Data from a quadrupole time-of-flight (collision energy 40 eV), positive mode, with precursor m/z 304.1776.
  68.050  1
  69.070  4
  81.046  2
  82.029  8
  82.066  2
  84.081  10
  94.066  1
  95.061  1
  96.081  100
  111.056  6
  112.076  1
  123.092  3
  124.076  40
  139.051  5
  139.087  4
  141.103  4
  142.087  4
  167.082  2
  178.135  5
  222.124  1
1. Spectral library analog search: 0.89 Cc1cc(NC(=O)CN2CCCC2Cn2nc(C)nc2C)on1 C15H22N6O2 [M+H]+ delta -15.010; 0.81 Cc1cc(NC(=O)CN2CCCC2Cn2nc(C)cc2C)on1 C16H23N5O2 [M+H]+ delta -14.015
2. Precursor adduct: [M+H]+
3. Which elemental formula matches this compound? C15H21N5O2
4. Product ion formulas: 124.076 C7H10NO+, 96.081 C6H10N+, 84.081 C5H10N+
5. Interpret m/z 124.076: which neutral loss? C8H12N4O
6. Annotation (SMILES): Cc1cnn(CC2CCCN2CC(=O)Nc2cc(C)no2)c1
7. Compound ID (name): N-(3-methyl-1,2-oxazol-5-yl)-2-{2-[(4-methyl-1H-pyrazol-1-yl)methyl]pyrrolidin-1-yl}acetamide
